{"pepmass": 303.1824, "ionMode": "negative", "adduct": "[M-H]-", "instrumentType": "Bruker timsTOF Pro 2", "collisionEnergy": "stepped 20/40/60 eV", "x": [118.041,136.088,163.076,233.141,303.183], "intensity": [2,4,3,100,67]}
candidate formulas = C16H24N4O2 (-0.8 ppm), C11H25ClN8 (+2.0 ppm), C14H29N2O3P (-6.3 ppm); 13 CHNOPSFCl formulas within 10 ppm
formula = C16H24N4O2
fragments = 233.141 C12H17N4O-; 136.088 C7H10N3-
rdbe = 7
smiles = CC(C)C(=O)N1CCCC1C(=O)Nc1cnn2c1CCCC2
